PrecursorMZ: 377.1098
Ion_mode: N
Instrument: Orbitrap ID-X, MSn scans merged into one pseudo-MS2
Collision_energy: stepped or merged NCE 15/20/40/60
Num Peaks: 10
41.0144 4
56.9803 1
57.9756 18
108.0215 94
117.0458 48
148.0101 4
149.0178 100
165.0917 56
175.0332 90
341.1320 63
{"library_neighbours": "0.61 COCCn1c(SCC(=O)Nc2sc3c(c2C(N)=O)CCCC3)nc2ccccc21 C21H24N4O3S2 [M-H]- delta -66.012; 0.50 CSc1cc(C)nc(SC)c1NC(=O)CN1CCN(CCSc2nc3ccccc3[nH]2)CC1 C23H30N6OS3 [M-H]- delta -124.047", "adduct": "[M+Cl]-", "formula": "C19H22N2O2S", "fragments": "341.1320 C19H21N2O2S-; 175.0332 C9H7N2S-; 149.0178 C7H5N2S-", "neutral_losses": "ClH (hydrogen chloride) to 341.1320", "smiles": "c1(OC(C)CC)ccc(OCCSc2nc3ccccc3[nH]2)cc1"}
